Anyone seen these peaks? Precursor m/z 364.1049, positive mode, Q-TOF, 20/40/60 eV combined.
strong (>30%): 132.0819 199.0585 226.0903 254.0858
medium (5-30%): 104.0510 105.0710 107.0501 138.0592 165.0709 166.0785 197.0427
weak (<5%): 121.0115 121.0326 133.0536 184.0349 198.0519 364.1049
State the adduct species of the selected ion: [M+H]+
Which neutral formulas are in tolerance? C10H17F4N5O3S (-3.3 ppm), C18H21NO3S2 (+3.7 ppm), C18H13F4N3O (-5.1 ppm), C13H19FN3O6P (-5.3 ppm); 103 CHNOPSFCl formulas within 10 ppm
Which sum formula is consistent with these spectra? C18H21NO3S2
Proposed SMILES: CCS(=O)(=O)CCNC(=O)C(Sc1ccccc1)c1ccccc1
